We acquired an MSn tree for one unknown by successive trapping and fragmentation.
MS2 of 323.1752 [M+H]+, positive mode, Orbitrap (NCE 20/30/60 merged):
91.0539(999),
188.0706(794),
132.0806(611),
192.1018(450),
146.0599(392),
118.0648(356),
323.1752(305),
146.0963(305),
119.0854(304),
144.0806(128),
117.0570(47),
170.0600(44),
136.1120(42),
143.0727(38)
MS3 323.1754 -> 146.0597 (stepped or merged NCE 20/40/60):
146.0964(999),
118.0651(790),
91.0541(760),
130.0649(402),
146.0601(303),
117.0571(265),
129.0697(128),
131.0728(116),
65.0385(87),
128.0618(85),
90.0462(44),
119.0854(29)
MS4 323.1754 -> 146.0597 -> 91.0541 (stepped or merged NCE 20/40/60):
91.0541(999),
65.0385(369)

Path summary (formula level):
C20H23N2O2+ -(C11H15NO)-> C9H8NO+ -(C2HNO)-> C7H7+
formula	C20H22N2O2
name	N-(2-phenylpropyl)tryptophan
smiles	CC(CNC(Cc1c[nH]c2ccccc12)C(=O)O)c1ccccc1
